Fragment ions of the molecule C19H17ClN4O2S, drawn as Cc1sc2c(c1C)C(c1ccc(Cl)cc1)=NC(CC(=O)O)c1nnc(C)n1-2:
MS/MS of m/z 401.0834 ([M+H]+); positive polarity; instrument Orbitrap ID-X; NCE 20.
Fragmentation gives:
84.0556 6 C3H6N3+
274.0457 26 C15H13ClNS+
340.0680 5 C18H15ClN3S+
341.0625 7 C17H14ClN4S+
342.0701 10
357.0938 6 C18H18ClN4S+
383.0735 41 C19H16ClN4OS+
401.0837 100 C19H18ClN4O2S+
